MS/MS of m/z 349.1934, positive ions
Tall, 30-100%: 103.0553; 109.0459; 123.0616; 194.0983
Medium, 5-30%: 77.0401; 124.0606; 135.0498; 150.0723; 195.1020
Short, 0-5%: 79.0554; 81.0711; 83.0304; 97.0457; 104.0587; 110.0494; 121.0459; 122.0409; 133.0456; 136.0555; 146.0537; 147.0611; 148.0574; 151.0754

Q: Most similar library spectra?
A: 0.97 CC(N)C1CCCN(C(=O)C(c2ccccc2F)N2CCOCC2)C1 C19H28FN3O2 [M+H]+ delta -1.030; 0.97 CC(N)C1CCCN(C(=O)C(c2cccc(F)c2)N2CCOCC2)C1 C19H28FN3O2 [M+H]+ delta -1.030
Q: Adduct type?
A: [M+H]+
Q: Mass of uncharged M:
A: 348.1849
Q: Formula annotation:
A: C19H25FN2O3
Q: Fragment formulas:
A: 194.0983 C11H13FNO+, 150.0723 C9H9FN+, 135.0498 C8H6FN+, 109.0459 C7H6F+, 81.0711 C6H9+
Q: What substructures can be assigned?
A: amide; tertiary amine; benzene ring; morpholine; aryl fluoride
Q: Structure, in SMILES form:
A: O=C(C(c1ccccc1F)N1CCOCC1)N1CCC12CCOCC2
Q: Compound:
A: 2-(2-fluorophenyl)-2-(morpholin-4-yl)-1-{7-oxa-1-azaspiro[3.5]nonan-1-yl}ethan-1-one
Q: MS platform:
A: Bruker timsTOF Pro 2
Q: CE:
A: 60 eV
Q: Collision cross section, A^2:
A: 181.2
